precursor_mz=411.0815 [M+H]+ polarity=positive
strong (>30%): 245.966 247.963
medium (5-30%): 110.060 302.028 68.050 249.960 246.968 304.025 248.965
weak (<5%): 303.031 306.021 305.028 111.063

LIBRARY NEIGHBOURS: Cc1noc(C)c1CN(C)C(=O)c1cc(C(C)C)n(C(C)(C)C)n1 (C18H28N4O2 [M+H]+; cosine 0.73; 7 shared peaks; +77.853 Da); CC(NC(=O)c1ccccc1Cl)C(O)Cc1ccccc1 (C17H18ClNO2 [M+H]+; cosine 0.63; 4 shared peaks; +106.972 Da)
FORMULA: C18H20Cl2N4OS
FRAGMENTS: 302.028 C12H14Cl2N3S+; 245.966 C8H6Cl2N3S+; 110.060 C6H8NO+
SMILES: Cc1noc(C)c1CSc1nnc(-c2ccc(Cl)cc2Cl)n1CC(C)C
INSTRUMENT: Bruker timsTOF Pro 2
COLLISION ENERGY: 40 eV
CCS: 191.4
